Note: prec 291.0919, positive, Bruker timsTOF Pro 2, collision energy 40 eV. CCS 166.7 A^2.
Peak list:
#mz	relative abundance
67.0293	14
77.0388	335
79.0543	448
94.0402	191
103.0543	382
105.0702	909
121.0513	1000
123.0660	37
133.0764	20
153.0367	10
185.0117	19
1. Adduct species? [M+H]+
2. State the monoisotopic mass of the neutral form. 290.0837
3. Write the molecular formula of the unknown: C13H14N4O2S
4. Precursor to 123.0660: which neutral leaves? C8H8O2S
5. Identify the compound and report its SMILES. CCc1cccc(S(=O)(=O)Nc2c(C#N)cnn2C)c1
